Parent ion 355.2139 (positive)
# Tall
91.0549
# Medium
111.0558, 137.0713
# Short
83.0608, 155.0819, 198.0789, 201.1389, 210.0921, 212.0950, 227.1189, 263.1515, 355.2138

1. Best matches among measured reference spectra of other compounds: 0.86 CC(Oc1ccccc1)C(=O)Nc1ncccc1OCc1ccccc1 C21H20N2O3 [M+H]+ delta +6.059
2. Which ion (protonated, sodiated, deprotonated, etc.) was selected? [M+H]+
3. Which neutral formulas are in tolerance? C20H26N4O2 (+3.0 ppm), C14H28F2N4O4 (-3.5 ppm), C13H23FN10O (+7.3 ppm), C18H36Cl2O2 (-7.4 ppm); 38 CHNOPSFCl formulas within 10 ppm
4. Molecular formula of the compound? C20H26N4O2
5. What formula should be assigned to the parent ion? C20H27N4O2+
6. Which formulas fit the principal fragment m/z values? 137.0713 C7H9N2O+; 111.0558 C5H7N2O+; 91.0549 C7H7+
7. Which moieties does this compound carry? amide; tertiary amine; benzene ring; morpholine; pyrrolidine; pyrazole
8. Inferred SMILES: CCc1cc(C(=O)N2CC3OCCN(Cc4ccccc4)C3C2)n(C)n1
9. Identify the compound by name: rac-5-[(4aR,7aS)-4-benzyl-octahydropyrrolo[3,4-b][1,4]oxazine-6-carbonyl]-3-ethyl-1-methyl-1H-pyrazole
10. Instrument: Bruker timsTOF Pro 2
11. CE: 40 eV
